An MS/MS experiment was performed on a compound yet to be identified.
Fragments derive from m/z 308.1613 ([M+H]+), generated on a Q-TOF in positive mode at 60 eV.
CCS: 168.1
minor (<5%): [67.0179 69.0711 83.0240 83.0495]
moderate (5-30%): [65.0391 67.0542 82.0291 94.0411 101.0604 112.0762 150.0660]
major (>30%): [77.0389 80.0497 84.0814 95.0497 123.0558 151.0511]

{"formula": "C15H21N3O4", "smiles": "C1CCN(C(=O)c2c(C)c(C)n[nH]c2=O)CC1C(=O)OCC"}
